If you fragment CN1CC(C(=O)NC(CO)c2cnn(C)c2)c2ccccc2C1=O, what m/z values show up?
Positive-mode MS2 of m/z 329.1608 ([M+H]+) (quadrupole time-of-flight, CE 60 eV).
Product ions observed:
# big peaks (30-100%)
95.0607	96.0683	97.0762	125.0715
# mid-size peaks (5-30%)
80.0498	81.0450	91.0548	98.0604	107.0609	119.0498	145.0525	160.0763
